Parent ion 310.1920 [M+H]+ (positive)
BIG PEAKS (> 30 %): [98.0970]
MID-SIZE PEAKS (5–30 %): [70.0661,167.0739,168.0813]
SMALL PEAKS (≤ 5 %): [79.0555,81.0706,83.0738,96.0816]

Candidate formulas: C19H23N3O (+2.0 ppm), C9H21F2N9O (+3.3 ppm), C14H29FNO3P (-7.1 ppm), C13H28ClN3O3 (+9.1 ppm); 16 CHNOPSFCl formulas within 10 ppm. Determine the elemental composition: C19H23N3O. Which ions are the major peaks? 168.0813 C12H10N+, 167.0739 C12H9N+, 98.0970 C6H12N+, 70.0661 C4H8N+. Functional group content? amide, secondary amine, benzene ring, pyridine, piperidine. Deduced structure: CC1(C(=O)NCc2cccc(-c3ccccn3)c2)CCCCN1. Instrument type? Bruker timsTOF Pro 2. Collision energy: 60 eV. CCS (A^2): 169.7.
